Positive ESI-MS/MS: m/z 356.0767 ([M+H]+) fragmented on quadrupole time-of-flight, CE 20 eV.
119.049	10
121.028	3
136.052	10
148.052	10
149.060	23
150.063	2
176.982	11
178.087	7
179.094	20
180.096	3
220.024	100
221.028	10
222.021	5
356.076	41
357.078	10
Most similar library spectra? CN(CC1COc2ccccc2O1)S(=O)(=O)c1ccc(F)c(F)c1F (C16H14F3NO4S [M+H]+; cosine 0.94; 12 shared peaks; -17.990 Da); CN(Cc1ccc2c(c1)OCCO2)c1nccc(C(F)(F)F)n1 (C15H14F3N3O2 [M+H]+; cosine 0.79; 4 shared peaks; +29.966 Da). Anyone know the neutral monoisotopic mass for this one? 355.0690. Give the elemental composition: C16H15F2NO4S. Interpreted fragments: 220.024 C8H8F2NO2S+; 179.094 C10H13NO2+; 176.982 C6H3F2O2S+; 149.060 C9H9O2+; 136.052 C8H8O2+. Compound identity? N-[(2,3-dihydro-1,4-benzodioxin-2-yl)methyl]-2,4-difluoro-N-methylbenzene-1-sulfonamide. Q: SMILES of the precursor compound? CN(CC1COc2ccccc2O1)S(=O)(=O)c1ccc(F)cc1F.
